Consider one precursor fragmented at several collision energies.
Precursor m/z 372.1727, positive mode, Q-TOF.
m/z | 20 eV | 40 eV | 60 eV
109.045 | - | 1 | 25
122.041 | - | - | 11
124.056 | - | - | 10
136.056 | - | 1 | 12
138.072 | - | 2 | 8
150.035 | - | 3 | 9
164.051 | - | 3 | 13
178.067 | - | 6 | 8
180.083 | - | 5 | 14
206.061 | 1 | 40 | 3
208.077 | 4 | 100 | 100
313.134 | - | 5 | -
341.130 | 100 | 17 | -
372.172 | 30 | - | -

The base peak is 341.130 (C19H18FN2O3+) when the collision energy is low and 208.077 (C11H11FNO2+) when it is high.
1. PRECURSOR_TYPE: [M+H]+
2. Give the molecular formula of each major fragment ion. 341.130 C19H18FN2O3+; 208.077 C11H11FNO2+; 206.061 C11H9FNO2+; 180.083 C10H11FNO+; 164.051 C9H7FNO+; 136.056 C8H7FN+; 122.041 C7H5FN+; 109.045 C7H6F+
3. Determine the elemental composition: C20H22FN3O3
4. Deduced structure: CNC(=O)c1ccc(C)c(NC(=O)c2ccc(N3CCOCC3)c(F)c2)c1
5. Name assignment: 3-fluoro-N-[2-methyl-5-(methylcarbamoyl)phenyl]-4-(morpholin-4-yl)benzamide
